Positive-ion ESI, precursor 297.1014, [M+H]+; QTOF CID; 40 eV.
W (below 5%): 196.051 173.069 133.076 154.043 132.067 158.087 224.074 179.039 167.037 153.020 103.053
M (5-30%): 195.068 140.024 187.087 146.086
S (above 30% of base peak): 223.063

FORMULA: C14H17ClN2O3
FRAGMENTS: 223.063 C11H12ClN2O+, 196.051 C10H11ClNO+, 195.068 C10H12ClN2+, 187.087 C11H11N2O+, 173.069 C10H9N2O+
SMILES: c1(Cl)ccc(N2CCCC2=O)cc1NCC(=O)OCC
